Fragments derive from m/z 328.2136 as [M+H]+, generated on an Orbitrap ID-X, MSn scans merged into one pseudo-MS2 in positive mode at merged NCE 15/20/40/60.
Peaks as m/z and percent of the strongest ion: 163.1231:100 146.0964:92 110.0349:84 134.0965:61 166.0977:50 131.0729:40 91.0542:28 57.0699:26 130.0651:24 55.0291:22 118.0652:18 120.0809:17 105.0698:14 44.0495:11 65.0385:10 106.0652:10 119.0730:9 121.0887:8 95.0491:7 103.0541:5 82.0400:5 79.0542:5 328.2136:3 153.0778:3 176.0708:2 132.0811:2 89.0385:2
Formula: C18H25N5O
Groups: aniline nitrogen, urea, benzene ring, pyrazole
Smiles: c1cccc2c1CN(C(=O)Nc1cnn(C(C)(C)C)c1)CCN2C
